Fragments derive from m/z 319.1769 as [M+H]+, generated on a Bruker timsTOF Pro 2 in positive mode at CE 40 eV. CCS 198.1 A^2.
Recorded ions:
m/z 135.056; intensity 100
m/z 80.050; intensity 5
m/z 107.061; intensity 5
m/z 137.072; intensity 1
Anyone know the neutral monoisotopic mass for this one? 318.1692. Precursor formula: C16H23N4O3+. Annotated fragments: 135.056 C7H7N2O+; 107.061 C6H7N2+; 80.050 C5H6N+. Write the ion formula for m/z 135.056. C7H7N2O+. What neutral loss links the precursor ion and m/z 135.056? C9H16N2O2. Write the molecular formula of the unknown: C16H22N4O3. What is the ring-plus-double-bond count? 8. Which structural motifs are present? amide, pyridine, piperazine. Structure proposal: CNc1ccc(C(=O)N2CCN(C(=O)C3CCCO3)CC2)cn1.
